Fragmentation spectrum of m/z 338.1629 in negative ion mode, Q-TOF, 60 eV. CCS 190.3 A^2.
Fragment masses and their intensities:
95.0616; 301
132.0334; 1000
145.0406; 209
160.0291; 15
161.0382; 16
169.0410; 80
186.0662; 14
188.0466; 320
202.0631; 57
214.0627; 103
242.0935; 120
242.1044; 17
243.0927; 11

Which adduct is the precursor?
[M-H]-
Identify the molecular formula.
C18H21N5O2
Top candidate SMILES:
Cc1cc(C)n(C2CCCN(C(=O)c3ccc4[nH]c(=O)[nH]c4c3)C2)n1
